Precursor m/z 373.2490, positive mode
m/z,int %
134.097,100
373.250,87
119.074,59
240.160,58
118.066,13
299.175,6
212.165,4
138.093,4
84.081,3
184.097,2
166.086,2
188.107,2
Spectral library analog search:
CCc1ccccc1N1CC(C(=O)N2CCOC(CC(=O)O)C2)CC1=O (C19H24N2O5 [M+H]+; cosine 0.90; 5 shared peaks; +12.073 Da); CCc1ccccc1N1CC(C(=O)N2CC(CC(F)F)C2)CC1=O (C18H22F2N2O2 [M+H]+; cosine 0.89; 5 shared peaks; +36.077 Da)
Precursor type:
[M+H]+
Empirical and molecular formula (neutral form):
C22H32N2O3
Which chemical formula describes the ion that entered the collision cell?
C22H33N2O3+
Determine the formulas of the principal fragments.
299.175 C18H23N2O2+, 240.160 C13H22NO3+, 212.165 C12H22NO2+, 138.093 C8H12NO+, 134.097 C9H12N+, 119.074 C8H9N+, 118.066 C8H8N+, 84.081 C5H10N+
Indicative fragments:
84.081 = tetrahydropyridinium (piperidine type)
Which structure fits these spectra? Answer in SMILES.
CCc1ccccc1N1CC(C(=O)N2CCC(OCC(C)C)CC2)CC1=O
Which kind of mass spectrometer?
Bruker timsTOF Pro 2
Energy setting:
stepped 20/40/60 eV
Collision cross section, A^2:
199.3
